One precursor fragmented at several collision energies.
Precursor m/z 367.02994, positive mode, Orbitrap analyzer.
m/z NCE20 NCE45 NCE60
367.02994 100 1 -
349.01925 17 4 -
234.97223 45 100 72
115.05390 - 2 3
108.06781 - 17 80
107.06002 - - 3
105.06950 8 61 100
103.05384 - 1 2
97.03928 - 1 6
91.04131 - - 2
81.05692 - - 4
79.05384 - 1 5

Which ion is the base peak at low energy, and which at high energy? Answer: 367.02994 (C15H16IN2O+) and 105.06950 (C8H9+), respectively.
ADDUCT: [M+H]+
FRAGMENTS: 349.01925 C15H14IN2+, 234.97223 C6H8IN2+, 108.06781 C6H8N2+, 105.06950 C8H9+
FORMULA: C15H15IN2O
SMILES: Cc1ccccc1CC(=O)Nc1ccc(I)c(C)n1
